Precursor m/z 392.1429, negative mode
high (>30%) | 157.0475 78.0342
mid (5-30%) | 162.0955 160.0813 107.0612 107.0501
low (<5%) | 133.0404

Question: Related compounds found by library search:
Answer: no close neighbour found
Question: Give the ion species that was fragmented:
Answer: [M+HCOO]-
Question: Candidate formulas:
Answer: C18H19F2N3O2 (+0.5 ppm), C8H20F3N9OS (-4.8 ppm), C10H18FN9O4 (-5.4 ppm), C13H17F4N7 (-10.0 ppm); 61 CHNOPSFCl formulas within 10 ppm
Question: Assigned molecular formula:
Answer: C18H19F2N3O2
Question: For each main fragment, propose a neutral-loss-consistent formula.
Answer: 157.0475 C8H7F2O-; 107.0612 C6H7N2-; 107.0501 C7H7O-; 78.0342 C5H4N-
Question: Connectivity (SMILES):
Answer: O=C(NCc1cccnc1)NC1CCCc2cc(OC(F)F)ccc21
Question: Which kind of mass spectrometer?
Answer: Bruker timsTOF Pro 2
Question: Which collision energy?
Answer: 60 eV
Question: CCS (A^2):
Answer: 193.3
